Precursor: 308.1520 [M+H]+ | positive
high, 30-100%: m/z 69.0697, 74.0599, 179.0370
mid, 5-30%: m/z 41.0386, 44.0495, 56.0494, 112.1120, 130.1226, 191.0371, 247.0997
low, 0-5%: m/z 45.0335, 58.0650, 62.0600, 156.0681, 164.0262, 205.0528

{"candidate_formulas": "C16H22ClN3O (-1.4 ppm), C9H21F4N5S (-2.1 ppm), C14H26FNOS2 (+2.4 ppm), C11H19F2N5O3 (-2.8 ppm); 11 CHNOPSFCl formulas within 5 ppm", "formula": "C16H22ClN3O", "precursor_ion": "C16H23ClN3O+", "rdbe": "7", "name": "Cletoquine", "smiles": "CC(CCCNCCO)Nc1ccnc2cc(Cl)ccc12", "instrument": "Orbitrap ID-X", "collision_energy": "NCE 60"}
